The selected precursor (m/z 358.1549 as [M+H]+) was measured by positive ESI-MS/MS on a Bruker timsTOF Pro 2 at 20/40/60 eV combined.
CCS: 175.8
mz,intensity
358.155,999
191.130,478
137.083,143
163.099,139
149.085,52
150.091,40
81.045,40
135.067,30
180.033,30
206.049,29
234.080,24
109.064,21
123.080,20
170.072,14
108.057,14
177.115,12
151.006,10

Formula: C17H20ClN7
Smiles: CNc1cc(N2CCCC2CNc2nc(C)c(C#N)cc2Cl)ncn1
